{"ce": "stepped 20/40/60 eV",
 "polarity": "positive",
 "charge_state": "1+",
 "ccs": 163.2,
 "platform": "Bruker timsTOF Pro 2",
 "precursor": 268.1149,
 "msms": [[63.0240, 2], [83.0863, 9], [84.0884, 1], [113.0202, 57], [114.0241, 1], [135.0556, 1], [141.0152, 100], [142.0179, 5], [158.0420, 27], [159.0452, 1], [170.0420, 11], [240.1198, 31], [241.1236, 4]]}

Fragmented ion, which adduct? [M+H-H2O]+. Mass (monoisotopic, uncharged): 285.1176. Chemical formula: C14H17F2NO3. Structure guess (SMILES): CCC(CC)(CNC(=O)c1cc(F)cc(F)c1)C(=O)O. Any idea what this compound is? 2-{[(3,5-difluorophenyl)formamido]methyl}-2-ethylbutanoic acid.
